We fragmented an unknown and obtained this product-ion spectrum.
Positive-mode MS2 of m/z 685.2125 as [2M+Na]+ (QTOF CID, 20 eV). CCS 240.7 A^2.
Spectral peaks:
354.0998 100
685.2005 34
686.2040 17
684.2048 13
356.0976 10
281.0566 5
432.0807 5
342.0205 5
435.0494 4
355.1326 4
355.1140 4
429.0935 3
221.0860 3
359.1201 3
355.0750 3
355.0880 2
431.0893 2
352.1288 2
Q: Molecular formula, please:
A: C15H17N5O2S
Q: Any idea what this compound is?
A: N1-(5-benzyl-1,3,4-thiadiazol-2-yl)pyrrolidine-1,3-dicarboxamide
Q: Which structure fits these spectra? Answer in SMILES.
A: NC(=O)C1CCN(C(=O)Nc2nnc(Cc3ccccc3)s2)C1
